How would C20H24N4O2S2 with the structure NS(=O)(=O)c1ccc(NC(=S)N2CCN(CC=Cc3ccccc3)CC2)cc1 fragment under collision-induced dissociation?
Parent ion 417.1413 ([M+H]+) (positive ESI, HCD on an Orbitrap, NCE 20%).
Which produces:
117.070  100 [C9H9+]
203.154  45 [C13H19N2+]
